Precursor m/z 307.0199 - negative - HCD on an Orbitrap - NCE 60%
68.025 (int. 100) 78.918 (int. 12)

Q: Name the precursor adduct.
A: [M-H]-
Q: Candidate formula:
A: C12H13BrN4O
Q: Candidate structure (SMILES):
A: CC(CNC(=O)c1cccc(Br)c1)n1cncn1
Q: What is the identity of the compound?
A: 3-Bromo-N-(2-[1,2,4]triazol-1-yl-propyl)-benzamide
